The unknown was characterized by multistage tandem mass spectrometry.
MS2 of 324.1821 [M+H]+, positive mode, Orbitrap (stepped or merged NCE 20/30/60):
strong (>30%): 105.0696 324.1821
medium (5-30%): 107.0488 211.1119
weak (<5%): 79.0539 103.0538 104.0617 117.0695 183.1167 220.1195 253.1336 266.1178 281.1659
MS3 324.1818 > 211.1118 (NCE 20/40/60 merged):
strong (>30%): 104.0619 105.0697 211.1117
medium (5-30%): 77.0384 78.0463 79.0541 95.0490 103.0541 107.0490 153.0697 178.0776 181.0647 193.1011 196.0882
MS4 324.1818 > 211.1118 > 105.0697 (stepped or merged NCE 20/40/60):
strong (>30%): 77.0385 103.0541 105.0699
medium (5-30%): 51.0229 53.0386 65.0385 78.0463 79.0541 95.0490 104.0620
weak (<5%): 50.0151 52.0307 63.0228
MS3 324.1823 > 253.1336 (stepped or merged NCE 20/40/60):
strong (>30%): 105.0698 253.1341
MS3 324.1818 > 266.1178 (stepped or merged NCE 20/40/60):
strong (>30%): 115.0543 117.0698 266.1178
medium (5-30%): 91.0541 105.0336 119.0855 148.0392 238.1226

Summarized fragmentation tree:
C18H22N5O+ -(C3H7N5)-> C15H15O+ -(C7H6O)-> C8H9+
Q: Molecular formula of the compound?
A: C18H21N5O
Q: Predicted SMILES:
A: CCn1nnnc1NCc1cccc(OCc2ccc(C)cc2)c1
